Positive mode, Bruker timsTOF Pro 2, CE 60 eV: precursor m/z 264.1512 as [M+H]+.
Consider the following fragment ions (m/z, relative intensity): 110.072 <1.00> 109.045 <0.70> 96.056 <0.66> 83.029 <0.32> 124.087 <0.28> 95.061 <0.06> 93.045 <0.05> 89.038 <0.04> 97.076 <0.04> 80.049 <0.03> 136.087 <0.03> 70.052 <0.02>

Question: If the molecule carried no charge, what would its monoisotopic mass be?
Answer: 263.1434
Question: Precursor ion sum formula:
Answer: C14H19FN3O+
Question: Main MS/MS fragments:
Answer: 124.087 C6H10N3+, 110.072 C5H8N3+, 109.045 C7H6F+, 95.061 C5H7N2+, 93.045 C5H5N2+
Question: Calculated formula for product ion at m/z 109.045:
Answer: C7H6F+
Question: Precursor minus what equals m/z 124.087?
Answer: C8H9FO
Question: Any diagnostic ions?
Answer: 109.045 = fluorobenzyl
Question: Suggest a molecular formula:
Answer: C14H18FN3O
Question: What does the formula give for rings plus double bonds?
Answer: 7
Question: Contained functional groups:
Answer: alcohol, aniline nitrogen, benzene ring, pyrazole, aryl fluoride
Question: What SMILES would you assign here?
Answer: Cc1nn(CCO)c(NCc2cccc(F)c2)c1C
